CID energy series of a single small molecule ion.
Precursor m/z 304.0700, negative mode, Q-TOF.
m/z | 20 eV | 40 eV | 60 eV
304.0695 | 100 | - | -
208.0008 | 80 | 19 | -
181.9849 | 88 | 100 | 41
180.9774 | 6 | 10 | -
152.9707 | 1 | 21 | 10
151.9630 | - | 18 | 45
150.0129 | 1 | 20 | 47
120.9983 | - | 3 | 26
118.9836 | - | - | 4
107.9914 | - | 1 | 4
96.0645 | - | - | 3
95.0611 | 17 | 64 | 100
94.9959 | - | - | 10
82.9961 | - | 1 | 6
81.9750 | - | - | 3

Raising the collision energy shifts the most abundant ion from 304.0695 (C13H14N5S2-) to 95.0611 (C5H7N2-).
ADDUCT	[M-H]-
FRAGMENTS	208.0008 C8H6N3S2-, 181.9849 C6H4N3S2-, 180.9774 C6H3N3S2-, 150.0129 C6H4N3S-, 120.9983 C6H3NS-, 95.0611 C5H7N2-
FORMULA	C13H15N5S2
SMILES	[nH]1c(SCCn2nc(C)cc2C)nnc1-c1cccs1
